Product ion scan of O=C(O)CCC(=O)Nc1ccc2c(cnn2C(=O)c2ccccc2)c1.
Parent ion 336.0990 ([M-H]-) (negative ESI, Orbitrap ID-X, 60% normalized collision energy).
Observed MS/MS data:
Mass	158.035	131.048	99.008	55.018	235.073	236.081	41.998	132.032	187.074	214.061
Int.	1000	998	306	186	131	53	39	38	25	22
